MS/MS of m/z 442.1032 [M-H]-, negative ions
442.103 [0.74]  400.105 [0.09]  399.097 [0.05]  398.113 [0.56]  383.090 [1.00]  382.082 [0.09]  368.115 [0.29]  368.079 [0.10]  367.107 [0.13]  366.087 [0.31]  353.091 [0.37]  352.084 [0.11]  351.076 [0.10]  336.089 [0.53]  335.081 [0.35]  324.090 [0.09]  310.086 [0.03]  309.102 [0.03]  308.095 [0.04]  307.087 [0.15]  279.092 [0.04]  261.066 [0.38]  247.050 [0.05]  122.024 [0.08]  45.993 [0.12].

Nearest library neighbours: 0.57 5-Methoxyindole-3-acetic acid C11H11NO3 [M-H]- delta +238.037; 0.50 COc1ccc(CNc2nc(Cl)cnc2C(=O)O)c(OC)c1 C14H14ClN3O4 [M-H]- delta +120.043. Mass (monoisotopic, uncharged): 443.1117. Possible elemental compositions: C15H27FN3O5PS2 (-2.0 ppm), C16H27ClFN3O4S2 (-2.4 ppm), C24H17N3O6 (-2.8 ppm), C12H23ClN7O7P (+4.4 ppm); 141 CHNOPSFCl formulas within 5 ppm. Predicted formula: C24H17N3O6. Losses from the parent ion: CO2 (carbon dioxide) to 398.113. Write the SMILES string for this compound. COc1ccc2nc(C=Cc3cccc([N+](=O)[O-])c3)n(-c3ccc(C(=O)O)cc3)c(=O)c2c1. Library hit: QNZ46. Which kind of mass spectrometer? Orbitrap ID-X, MSn scans merged into one pseudo-MS2. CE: NCE 20/30/40/60 merged.
